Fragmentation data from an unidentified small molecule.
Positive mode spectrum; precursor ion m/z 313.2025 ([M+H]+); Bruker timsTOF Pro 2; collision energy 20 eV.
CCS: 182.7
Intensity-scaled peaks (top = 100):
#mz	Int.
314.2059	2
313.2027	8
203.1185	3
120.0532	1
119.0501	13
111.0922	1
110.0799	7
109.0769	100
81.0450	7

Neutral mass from [M+H]+: 313.2025 - 1.0073 = 312.1952 Da.
Elemental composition C18H24N4O (+0.7 ppm, RDBE 9), picked from 21 formulas within 10 ppm.
Main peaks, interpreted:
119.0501 C8H7O+, loss of C10H18N4
109.0769 C6H9N2+, loss of C12H16N2O
81.0450 C4H5N2+, loss of C14H20N2O
Matched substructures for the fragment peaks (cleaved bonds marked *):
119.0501 *C(=O)c1ccc(C)cc1
109.0769 *Cc1ccnn1CC
Note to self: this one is CCn1nccc1CN1CCN(C(=O)c2ccc(C)cc2)CC1, C18H24N4O.
